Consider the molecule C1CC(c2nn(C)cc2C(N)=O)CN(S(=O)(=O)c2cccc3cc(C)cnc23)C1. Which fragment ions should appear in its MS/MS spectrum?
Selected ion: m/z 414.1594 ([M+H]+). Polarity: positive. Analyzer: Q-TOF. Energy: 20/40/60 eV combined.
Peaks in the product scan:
- STRONG [above 30% of base peak]: 142.0658 [C10H8N+] / 191.1060 / 414.1605 [C20H24N5O3S+]
- MEDIUM [5-30%]: 115.0546 / 176.0827 [C9H10N3O+] / 190.0985 [C10H12N3O+] / 206.0279 [C10H8NO2S+] / 397.1332 [C20H21N4O3S+]
